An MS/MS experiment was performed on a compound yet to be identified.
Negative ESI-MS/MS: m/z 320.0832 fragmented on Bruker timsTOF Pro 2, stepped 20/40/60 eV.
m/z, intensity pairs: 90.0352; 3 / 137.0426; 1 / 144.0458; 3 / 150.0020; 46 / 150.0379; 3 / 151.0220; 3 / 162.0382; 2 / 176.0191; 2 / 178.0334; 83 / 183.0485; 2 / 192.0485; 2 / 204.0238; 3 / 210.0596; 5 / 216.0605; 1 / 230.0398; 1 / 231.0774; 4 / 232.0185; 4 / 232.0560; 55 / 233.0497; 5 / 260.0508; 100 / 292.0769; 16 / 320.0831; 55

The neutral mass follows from [M-H]- as 320.0832 + 1.0073 = 321.0905 Da.
Mass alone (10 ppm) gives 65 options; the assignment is C13H15N5O3S, error +2.9 ppm, RDBE 9.
Going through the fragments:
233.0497 C10H9N4OS-, loss of C3H5NO2
210.0596 C10H12NO2S-, loss of C3H2N4O
178.0334 C9H8NOS-, loss of C4H6N4O2
150.0379 C8H8NS-, loss of C5H6N4O3
150.0020 C7H4NOS-, loss of C6H10N4O2
Substructure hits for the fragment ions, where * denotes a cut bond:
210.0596 *Nc1sc2c(c1C(=O)OC)CCCC2
150.0379 *Nc1sc2c(c1*)CCCC2
Candidate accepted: c1(NC(=O)Cn2cnnn2)sc2c(c1C(=O)OC)CCCC2, C13H15N5O3S.
